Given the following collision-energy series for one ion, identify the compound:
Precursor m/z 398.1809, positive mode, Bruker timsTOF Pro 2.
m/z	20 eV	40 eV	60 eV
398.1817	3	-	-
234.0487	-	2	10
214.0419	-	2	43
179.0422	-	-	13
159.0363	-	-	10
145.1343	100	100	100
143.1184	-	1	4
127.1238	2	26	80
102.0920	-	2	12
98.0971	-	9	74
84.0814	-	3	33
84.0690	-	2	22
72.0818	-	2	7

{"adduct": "[M+H]+", "fragments": "145.1343 C7H17N2O+; 127.1238 C7H15N2+; 102.0920 C5H12NO+; 98.0971 C6H12N+; 84.0814 C5H10N+; 84.0690 C4H8N2+", "formula": "C18H22F3N5O2", "smiles": "c1(C(F)(F)F)c(NC(=O)N2CCN(CC(C)O)CC2)cnn1-c1ccccc1"}
